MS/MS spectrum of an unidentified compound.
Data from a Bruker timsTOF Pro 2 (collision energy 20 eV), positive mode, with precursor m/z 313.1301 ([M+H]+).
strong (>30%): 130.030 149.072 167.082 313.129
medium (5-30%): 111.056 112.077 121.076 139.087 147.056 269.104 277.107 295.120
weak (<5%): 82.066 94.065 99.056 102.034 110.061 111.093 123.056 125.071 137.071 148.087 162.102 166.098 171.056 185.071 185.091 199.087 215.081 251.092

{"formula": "C16H16N4O3", "name": "4-cyano-N-[(3S,4S)-4-[(1-methyl-1H-pyrazol-4-yl)oxy]oxolan-3-yl]benzamide", "smiles": "Cn1cc(OC2COCC2NC(=O)c2ccc(C#N)cc2)cn1"}
